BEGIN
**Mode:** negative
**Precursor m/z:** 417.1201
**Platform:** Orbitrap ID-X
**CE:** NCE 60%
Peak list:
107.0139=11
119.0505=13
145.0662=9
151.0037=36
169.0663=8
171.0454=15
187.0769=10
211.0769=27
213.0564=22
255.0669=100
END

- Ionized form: [M-H]-
- Which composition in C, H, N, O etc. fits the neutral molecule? C21H22O9
- Groups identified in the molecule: ketone; phenol; alcohol; glycoside; benzene ring
- Compound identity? Pinocembrin-7-O-D-glucoside
- Compound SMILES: O=C1CC(c2ccccc2)Oc2cc(OC3OC(CO)C(O)C(O)C3O)cc(O)c21
